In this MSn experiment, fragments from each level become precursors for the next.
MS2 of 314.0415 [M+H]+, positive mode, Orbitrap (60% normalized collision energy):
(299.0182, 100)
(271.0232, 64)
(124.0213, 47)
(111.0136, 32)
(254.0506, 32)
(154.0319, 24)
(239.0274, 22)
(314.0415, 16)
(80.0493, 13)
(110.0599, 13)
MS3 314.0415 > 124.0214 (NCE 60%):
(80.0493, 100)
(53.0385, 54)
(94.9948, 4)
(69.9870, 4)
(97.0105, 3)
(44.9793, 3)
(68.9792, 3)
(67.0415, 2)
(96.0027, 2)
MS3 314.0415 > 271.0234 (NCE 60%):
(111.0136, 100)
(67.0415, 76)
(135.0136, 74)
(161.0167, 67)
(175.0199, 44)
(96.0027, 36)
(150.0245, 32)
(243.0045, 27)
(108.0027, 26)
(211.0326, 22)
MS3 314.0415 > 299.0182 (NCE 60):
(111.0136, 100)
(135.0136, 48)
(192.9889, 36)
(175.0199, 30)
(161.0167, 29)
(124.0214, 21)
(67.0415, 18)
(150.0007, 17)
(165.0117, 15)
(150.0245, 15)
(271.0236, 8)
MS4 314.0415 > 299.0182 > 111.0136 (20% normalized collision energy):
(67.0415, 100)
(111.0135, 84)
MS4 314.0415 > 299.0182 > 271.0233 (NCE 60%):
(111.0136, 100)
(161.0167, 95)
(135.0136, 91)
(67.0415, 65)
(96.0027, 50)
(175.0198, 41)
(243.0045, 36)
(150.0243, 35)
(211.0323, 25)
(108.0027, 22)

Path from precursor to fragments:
C15H12N3OS2+ -(C9H6N2OS)-> C6H6NS+
C15H12N3OS2+ -(CH3)-> C14H9N3OS2+ -(CO)-> C13H9N3S2+
1. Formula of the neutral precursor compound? C15H11N3OS2
2. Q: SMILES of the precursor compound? c1c(OC)ccc2nc(Nc3nc4ccccc4s3)sc12
